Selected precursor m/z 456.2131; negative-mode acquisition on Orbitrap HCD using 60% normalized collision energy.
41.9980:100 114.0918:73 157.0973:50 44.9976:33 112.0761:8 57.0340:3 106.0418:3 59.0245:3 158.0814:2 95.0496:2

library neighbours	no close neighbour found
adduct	[M+HCOO]-
formula	C23H29N3O4
fragments	157.0973 C7H13N2O2-, 114.0918 C6H12NO-, 41.9980 CNO-
smiles	COc1ccc(CCNC(=O)NC2CCCC(OC(=O)Nc3ccccc3)C2)cc1
